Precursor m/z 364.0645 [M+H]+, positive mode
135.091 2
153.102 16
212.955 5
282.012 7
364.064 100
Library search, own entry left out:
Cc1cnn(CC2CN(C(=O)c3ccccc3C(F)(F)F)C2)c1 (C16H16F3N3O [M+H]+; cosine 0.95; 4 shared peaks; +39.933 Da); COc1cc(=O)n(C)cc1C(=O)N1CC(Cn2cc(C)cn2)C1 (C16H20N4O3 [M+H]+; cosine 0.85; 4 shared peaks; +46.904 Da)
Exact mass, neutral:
363.0582
Formula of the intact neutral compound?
C16H18BrN3O2
Note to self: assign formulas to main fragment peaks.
282.012 C12H13BrNO2+, 212.955 C8H6BrO2+
SMILES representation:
COc1ccc(Br)c(C(=O)N2CC(Cn3cc(C)cn3)C2)c1
Which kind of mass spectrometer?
Orbitrap ID-X
Energy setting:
NCE 20
